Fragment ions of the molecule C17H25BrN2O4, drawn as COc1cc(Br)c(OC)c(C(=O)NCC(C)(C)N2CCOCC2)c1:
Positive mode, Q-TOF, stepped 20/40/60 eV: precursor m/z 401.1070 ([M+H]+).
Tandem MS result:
[88.076,9%] C4H10NO+;
[199.947,12%] C7H5BrO2+;
[242.966,100%] C9H8BrO3+;
[314.039,30%] C13H17BrNO3+;
[401.108,39%] C17H26BrN2O4+
Collision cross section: 189.2
